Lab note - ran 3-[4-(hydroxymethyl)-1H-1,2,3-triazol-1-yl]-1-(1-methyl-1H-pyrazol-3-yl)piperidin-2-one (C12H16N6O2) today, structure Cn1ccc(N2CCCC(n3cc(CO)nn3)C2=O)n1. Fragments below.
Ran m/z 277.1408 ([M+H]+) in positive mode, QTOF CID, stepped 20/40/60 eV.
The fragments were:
[150.103, 1.00] / [110.072, 0.39] / [178.098, 0.24]
[108.056, 0.22] / [108.082, 0.20] / [277.142, 0.08]
[203.130, 0.07] / [124.051, 0.06] / [148.088, 0.05]
[79.056, 0.04] / [81.046, 0.04] / [70.066, 0.03]
[124.087, 0.03] / [231.125, 0.03] / [134.072, 0.03]
[135.079, 0.03]
CCS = 167.4
